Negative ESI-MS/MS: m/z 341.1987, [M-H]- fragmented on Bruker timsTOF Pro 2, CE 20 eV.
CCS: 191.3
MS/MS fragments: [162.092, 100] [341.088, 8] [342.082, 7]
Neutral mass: 342.2056. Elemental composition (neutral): C19H26N4O2. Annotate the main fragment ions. 162.092 C10H12NO-. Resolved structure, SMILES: CCCCn1ncc(NC(=O)N2Cc3ccccc3OCC2C)c1C.
